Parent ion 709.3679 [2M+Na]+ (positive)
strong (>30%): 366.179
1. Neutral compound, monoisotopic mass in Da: 343.1896
2. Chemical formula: C19H25N3O3
3. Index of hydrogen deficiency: 9
4. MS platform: Bruker timsTOF Pro 2
5. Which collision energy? 20 eV
6. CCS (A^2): 261.4
